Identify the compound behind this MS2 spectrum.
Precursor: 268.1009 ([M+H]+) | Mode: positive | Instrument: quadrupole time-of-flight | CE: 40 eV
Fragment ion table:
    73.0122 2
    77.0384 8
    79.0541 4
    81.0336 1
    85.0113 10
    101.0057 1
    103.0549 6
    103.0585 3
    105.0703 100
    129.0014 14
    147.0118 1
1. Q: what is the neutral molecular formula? C13H17NO3S
2. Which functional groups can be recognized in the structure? amide, sulfone, benzene ring
3. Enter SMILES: O=C(NCCc1ccccc1)C1CCS(=O)(=O)C1
